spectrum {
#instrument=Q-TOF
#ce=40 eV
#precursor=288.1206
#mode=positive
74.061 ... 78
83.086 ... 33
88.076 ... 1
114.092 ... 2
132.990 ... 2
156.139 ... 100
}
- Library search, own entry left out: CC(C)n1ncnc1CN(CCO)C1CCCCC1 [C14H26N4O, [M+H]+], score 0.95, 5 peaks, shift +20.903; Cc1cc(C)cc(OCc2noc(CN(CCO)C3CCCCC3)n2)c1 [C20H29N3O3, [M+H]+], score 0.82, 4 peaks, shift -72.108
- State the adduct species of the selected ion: [M+H]+
- Determine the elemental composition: C12H21N3OS2
- For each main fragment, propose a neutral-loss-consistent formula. 156.139 C9H18NO+; 83.086 C6H11+; 74.061 C3H8NO+
- Best-matching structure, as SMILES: CSc1nnc(CN(CCO)C2CCCCC2)s1
- Identity: 2-[cyclohexyl({[5-(methylsulfanyl)-1,3,4-thiadiazol-2-yl]methyl})amino]ethan-1-ol
